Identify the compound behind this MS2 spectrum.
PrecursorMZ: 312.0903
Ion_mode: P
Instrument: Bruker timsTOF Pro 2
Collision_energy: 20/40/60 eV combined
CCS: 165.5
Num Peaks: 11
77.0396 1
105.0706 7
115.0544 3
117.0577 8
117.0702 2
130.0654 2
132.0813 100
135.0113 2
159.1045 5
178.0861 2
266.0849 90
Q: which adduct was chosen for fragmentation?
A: [M+H]+
Q: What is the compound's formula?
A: C14H17NO5S
Q: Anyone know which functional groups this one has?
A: carboxylic acid; amide; benzene ring
Q: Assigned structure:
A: C1CN(C(=O)C(C)S(C)(=O)=O)C(C(=O)O)c2ccccc21
